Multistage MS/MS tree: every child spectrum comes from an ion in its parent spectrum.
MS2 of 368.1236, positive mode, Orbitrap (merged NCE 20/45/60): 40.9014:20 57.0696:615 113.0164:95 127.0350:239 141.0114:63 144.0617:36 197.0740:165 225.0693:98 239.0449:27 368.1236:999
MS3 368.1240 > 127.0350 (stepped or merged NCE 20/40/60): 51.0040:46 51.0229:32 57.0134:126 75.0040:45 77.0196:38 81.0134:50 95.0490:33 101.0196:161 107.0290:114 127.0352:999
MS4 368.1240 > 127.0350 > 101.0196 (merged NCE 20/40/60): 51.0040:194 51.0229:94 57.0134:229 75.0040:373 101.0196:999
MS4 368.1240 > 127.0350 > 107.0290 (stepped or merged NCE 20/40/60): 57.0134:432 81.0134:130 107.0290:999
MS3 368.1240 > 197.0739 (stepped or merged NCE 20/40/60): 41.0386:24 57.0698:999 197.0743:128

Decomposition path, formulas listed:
C17H20F2N3O2S+ -(C10H15N3O2S)-> C7H5F2+ -(C2H2)-> C5H3F2+
C17H20F2N3O2S+ -(C10H15N3O2S)-> C7H5F2+ -(FH)-> C7H4F+
C17H20F2N3O2S+ -(C8H7F2NO)-> C9H13N2OS+
1. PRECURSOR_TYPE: [M+H]+
2. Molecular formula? C17H19F2N3O2S
3. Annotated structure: CC(C)(C)C(=O)Nc1nc(CC(=O)NCc2c(F)cccc2F)cs1
